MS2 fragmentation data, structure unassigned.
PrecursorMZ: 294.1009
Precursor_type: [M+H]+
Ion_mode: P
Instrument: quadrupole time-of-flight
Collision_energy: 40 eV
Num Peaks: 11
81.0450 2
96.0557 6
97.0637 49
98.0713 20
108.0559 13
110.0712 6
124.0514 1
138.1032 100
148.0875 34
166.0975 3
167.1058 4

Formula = C14H16ClN3O2
Smiles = CC(C)(Oc1ccc(Cl)cc1)C(=O)Nc1ccn(C)n1
